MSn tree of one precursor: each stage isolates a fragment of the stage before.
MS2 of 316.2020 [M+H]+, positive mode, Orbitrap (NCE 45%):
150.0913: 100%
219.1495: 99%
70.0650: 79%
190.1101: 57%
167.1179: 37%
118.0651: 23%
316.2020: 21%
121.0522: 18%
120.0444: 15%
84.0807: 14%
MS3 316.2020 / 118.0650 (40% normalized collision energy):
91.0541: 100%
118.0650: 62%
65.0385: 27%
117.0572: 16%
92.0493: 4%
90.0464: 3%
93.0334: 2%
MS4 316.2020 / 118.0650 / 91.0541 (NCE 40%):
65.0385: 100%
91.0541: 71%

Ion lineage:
C18H26N3O2+, minus C10H18N2O2 gives C8H8N+, minus CHN gives C7H7+
- What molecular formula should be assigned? C18H25N3O2
- Structure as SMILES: COc1ccccc1N1CCN(C2CCN(C3CC3)C2=O)CC1
